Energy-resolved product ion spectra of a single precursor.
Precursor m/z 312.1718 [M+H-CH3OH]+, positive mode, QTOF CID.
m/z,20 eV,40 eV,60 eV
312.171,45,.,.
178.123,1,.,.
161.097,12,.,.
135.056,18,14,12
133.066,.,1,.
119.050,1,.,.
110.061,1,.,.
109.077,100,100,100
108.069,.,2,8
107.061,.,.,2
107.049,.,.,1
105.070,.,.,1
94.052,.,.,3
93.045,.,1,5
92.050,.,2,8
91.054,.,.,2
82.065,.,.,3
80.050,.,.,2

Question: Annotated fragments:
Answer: 135.056 C7H7N2O+; 109.077 C6H9N2+
Question: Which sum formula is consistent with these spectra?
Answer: C19H25N3O3
Question: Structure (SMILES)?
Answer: C(NC(=O)N(C)Cc1cccc(OC)c1)c1ccc(OCCC)nc1
Question: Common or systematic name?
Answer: 1-[(3-methoxyphenyl)methyl]-1-methyl-3-[(6-propoxypyridin-3-yl)methyl]urea
